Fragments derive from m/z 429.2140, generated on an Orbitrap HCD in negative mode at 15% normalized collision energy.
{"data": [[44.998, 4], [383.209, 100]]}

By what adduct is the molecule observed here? [M+HCOO]-
Formulas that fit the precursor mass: C13H32N6O5S (+0.8 ppm), C21H28N4O3 (-0.9 ppm), C20H36Cl2F2 (-1.1 ppm), C17H32F3N2O2P (+1.2 ppm), C14H28N10OS (-2.7 ppm); 27 CHNOPSFCl formulas within 5 ppm
Provide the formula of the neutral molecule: C21H28N4O3
Main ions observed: 383.209 C21H27N4O3-
Identify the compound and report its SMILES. O=C(Nc1ccccn1)C1CCN(C(=O)C2CCN(C(=O)C3CC3)CC2)CC1
